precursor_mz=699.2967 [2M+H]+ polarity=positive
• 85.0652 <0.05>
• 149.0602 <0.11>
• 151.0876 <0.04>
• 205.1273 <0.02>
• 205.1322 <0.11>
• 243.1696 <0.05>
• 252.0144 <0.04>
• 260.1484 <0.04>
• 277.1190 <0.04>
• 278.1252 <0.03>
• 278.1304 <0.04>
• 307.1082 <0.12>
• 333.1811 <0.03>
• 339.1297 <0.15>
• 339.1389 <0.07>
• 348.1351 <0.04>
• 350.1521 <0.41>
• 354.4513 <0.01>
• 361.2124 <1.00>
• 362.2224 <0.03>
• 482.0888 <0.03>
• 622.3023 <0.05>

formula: C17H20FN3O4
fragments: 348.1351 C17H19FN3O4+; 278.1304 C14H17FN3O2+; 149.0602 C9H9O2+
smiles: CCn1nc(C)c(C(=O)Nc2ccc(OC(C)C(=O)O)c(F)c2)c1C
instrument: Bruker timsTOF Pro 2
collision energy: stepped 20/40/60 eV
ccs: 251.7
